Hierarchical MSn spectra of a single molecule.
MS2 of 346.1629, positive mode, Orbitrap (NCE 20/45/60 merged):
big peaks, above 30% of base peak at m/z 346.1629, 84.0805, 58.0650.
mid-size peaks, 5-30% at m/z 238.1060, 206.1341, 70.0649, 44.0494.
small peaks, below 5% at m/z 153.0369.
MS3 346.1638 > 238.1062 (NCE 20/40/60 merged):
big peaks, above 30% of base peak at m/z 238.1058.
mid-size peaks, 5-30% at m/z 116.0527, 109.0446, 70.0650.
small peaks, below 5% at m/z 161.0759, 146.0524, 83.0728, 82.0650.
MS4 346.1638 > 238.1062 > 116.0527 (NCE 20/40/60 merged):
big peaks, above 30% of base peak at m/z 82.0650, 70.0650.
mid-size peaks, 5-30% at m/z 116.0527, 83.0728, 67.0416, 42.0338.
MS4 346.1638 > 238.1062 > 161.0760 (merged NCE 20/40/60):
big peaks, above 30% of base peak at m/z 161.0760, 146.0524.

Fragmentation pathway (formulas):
C20H25FNOS+ -(C7H8O)-> C13H17FNS+ -(C8H7F)-> C5H10NS+
C20H25FNOS+ -(C7H8O)-> C13H17FNS+ -(C2H7NS)-> C11H10F+
Precursor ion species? [M+H]+
So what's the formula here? C20H24FNOS
Deduced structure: Fc1ccc(C2CCN(C)CC2CSc2ccc(OC)cc2)cc1
